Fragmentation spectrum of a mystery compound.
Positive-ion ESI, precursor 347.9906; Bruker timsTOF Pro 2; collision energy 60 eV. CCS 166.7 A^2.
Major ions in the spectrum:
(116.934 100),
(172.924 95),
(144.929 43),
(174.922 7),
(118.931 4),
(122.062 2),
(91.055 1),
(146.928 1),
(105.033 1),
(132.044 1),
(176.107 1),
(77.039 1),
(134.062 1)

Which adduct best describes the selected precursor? [M+H]+. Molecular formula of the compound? C12H14BrNO4S. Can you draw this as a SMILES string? C=CCN(C(=O)c1coc(Br)c1)C1CCS(=O)(=O)C1.
